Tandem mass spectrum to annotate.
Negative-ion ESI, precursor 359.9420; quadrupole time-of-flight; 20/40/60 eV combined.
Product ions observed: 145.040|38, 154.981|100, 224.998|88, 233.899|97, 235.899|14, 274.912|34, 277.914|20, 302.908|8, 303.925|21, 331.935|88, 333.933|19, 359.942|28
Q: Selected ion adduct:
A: [M-H]-
Q: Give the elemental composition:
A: C9H8BrN5O4S
Q: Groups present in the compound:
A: carboxylic acid; sulfonamide; benzene ring; aryl bromide
Q: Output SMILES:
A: Cn1nnc(NS(=O)(=O)c2ccc(Br)c(C(=O)O)c2)n1
Q: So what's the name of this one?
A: 2-bromo-5-[(2-methyl-2H-1,2,3,4-tetrazol-5-yl)sulfamoyl]benzoic acid
